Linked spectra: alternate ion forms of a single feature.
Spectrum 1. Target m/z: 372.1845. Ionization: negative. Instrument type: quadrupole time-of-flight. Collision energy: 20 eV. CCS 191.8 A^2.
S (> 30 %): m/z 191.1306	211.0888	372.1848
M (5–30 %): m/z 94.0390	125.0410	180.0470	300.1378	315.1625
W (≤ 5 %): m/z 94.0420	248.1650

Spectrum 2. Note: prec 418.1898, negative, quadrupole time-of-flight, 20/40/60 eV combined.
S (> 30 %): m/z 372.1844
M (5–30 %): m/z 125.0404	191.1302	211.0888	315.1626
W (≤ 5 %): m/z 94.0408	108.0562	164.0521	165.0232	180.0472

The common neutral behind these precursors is 373.1918 from 372.1845 as [M-H]-, 373.1916 from 418.1898 as [M+HCOO]-.
{"formula": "C19H24FN5O2", "fragments": "from the [M+HCOO]- precursor, 372.1844 C19H23FN5O2-, 211.0888 C10H12FN2O2-, 191.1302 C10H15N4-, 125.0404 C7H6FO-, 94.0408 C4H4N3-", "smiles": "C(NC(=O)N(C)C1CCCN(c2cccnn2)C1)c1ccc(OC)c(F)c1", "name": "3-[(3-fluoro-4-methoxyphenyl)methyl]-1-methyl-1-[1-(pyridazin-3-yl)piperidin-3-yl]urea"}
